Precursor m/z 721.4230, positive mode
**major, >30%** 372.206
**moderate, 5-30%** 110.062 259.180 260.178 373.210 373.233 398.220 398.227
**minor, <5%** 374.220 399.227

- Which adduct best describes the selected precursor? [2M+Na]+
- Neutral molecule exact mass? 349.2166
- Which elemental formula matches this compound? C19H28FN3O2
- Formula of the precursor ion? C38H56F2N6NaO4+
- Deduced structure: CC1CCCC(CNC(=O)N2CCC(Oc3ncccc3F)CC2)C1
- Which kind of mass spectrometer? Bruker timsTOF Pro 2
- Collision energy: 60 eV
- Collision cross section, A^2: 272.6
